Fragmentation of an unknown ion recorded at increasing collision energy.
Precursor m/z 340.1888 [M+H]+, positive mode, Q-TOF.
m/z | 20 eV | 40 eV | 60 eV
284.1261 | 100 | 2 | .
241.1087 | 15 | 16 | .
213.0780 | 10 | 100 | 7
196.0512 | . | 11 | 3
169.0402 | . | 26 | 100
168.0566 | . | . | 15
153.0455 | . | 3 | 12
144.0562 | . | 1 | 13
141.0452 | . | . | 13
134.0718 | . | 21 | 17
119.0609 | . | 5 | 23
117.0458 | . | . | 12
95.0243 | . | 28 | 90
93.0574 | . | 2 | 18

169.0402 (C10H5N2O+) becomes the base peak at high energy, while 284.1261 (C13H14N7O+) holds that role at low energy.
1. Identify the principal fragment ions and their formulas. 284.1261 C13H14N7O+; 169.0402 C10H5N2O+; 168.0566 C10H6N3+; 144.0562 C8H6N3+; 134.0718 C7H8N3+; 119.0609 C7H7N2+; 117.0458 C7H5N2+; 95.0243 C4H3N2O+
2. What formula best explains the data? C17H21N7O
3. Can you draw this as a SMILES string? CCn1nnnc1-c1cccc(NC(=O)c2cnn(C(C)(C)C)c2)c1
